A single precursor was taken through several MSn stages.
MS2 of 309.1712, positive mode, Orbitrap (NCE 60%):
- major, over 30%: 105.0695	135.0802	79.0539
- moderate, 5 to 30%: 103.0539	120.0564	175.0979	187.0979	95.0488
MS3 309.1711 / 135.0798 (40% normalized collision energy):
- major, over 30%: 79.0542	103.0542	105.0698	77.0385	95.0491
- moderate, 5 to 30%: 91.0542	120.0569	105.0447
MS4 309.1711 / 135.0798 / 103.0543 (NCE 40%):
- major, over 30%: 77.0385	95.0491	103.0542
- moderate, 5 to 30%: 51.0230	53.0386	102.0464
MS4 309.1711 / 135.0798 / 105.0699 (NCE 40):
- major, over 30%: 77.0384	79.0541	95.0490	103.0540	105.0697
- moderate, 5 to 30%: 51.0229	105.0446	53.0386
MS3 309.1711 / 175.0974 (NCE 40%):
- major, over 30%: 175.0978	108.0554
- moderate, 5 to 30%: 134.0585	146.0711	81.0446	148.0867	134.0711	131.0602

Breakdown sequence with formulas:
C18H21N4O+, minus C9H10N4 gives C9H11O+, minus CH4O gives C8H7+
C18H21N4O+, minus C9H10N4 gives C9H11O+, minus CH2O gives C8H9+
C18H21N4O+, minus C9H10O gives C9H11N4+
Question: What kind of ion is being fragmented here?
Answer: [M+H]+
Question: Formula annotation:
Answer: C18H20N4O
Question: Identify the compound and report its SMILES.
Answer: COc1cccc(CCNc2nccn3nc(C4CC4)cc23)c1
